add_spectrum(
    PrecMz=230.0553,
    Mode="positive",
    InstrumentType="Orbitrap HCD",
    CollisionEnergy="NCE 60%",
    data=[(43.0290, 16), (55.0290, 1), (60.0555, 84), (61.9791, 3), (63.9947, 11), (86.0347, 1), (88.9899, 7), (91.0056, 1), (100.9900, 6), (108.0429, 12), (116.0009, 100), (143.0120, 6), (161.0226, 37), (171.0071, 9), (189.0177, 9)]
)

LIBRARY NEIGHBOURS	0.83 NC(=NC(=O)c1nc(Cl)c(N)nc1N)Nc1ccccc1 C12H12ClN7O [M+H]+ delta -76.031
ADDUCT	[M+H]+
FORMULA	C6H8ClN7O
SMILES	NC(N)=NC(=O)c1nc(Cl)c(N)nc1N
NAME	Amiloride
